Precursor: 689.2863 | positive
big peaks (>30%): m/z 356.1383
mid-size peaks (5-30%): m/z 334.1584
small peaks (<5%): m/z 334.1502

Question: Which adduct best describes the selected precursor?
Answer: [2M+Na]+
Question: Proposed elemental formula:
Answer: C20H19N3O2
Question: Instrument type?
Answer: Bruker timsTOF Pro 2
Question: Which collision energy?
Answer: 20 eV
Question: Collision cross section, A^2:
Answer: 267.3
